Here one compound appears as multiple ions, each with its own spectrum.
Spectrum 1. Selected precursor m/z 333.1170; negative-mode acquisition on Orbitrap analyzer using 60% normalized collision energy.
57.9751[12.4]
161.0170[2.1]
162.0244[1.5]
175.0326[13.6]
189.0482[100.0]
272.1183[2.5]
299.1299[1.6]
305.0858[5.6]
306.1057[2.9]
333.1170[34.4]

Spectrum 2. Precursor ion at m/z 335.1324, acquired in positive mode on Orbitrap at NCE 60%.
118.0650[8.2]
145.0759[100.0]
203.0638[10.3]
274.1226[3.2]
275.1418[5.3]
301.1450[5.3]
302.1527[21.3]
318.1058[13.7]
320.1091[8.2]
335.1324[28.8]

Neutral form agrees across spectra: 334.1243 from 333.1170 as [M-H]-, 334.1251 from 335.1324 as [M+H]+.
Question: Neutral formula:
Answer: C19H18N4S
Question: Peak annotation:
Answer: from the [M+H]+ precursor, 320.1091 C18H16N4S+; 318.1058 C19H16N3S+; 203.0638 C11H11N2S+; 145.0759 C9H9N2+
Question: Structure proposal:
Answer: C1CCCc2nc(SCc3nc4ccc(C)cc4[nH]3)c(C#N)cc21
